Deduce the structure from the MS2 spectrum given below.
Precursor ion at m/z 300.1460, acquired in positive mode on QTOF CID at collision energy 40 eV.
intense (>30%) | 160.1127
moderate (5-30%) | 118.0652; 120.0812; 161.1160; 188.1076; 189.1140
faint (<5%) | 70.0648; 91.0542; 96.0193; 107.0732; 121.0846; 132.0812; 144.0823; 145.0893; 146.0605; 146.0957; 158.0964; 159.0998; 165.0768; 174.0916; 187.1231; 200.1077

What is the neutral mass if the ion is [M+H]+? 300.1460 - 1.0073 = 299.1387 Da.
Within 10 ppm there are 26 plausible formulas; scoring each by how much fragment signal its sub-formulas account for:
C15H17N5O2 +1.7 ppm, 100%
C12H18FN5O3 -2.2 ppm, 100%
C12H21N5O2S -9.6 ppm, 99%
C13H16F3N5 +9.8 ppm, 99%
Coverage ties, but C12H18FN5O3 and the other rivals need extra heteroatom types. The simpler C15H17N5O2 is right (+1.7 ppm; RDBE 10).
Peak-by-peak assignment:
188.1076 C12H14NO+, loss of C3H4N4O
160.1127 C11H14N+, loss of C4H4N4O2
158.0964 C11H12N+, loss of C4H6N4O2
120.0812 C8H10N+, loss of C7H8N4O2
118.0652 C8H8N+, loss of C7H10N4O2
What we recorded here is N-[1-(4-methylphenyl)-2-oxopiperidin-3-yl]-1H-1,2,3-triazole-4-carboxamide, with formula C15H17N5O2 and SMILES Cc1ccc(N2CCCC(NC(=O)c3c[nH]nn3)C2=O)cc1.
